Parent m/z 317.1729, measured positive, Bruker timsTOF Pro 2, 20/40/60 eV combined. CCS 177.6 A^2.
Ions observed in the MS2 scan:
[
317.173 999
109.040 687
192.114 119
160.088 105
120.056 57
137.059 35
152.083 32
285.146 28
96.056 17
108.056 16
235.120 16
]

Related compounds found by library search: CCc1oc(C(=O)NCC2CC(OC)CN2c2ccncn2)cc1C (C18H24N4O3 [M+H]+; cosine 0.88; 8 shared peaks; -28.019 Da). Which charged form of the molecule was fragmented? [M+H]+. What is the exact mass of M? 316.1648. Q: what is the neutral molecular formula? C15H20N6O2. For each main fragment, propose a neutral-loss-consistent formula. 192.114 C10H14N3O+; 160.088 C9H10N3+; 109.040 C5H5N2O+. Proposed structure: COC1CC(CNC(=O)c2cnn(C)c2)N(c2ccncn2)C1.
